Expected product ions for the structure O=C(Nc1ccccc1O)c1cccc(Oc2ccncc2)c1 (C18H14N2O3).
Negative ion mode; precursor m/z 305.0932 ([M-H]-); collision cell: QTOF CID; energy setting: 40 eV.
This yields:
mz = np.array([134.025, 94.030, 233.073, 287.083, 195.057])
intensity = np.array([100, 43, 6, 5, 2])
annotation = ["C7H4NO2-", "C5H4NO-", "", "C18H11N2O2-", "C12H7N2O-"]
